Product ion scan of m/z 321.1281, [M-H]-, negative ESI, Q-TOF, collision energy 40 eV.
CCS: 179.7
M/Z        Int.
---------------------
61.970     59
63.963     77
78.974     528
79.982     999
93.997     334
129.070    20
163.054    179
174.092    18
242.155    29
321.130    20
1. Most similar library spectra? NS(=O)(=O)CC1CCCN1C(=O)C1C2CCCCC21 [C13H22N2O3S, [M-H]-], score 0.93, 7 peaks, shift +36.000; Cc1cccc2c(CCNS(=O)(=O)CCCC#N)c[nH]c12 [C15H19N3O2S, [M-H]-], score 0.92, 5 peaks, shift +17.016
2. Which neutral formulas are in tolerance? C16H22N2O3S (+0.8 ppm), C13H21ClF2N4O (-5.6 ppm), C8H21ClF2N6O3 (+6.8 ppm); 45 CHNOPSFCl formulas within 10 ppm
3. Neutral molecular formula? C16H22N2O3S
4. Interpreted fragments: 93.997 CH4NO2S-; 79.982 H2NO2S-; 78.974 HNO2S-
5. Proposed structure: Cc1ccccc1C1CC1C(=O)N1CCCC1CS(N)(=O)=O
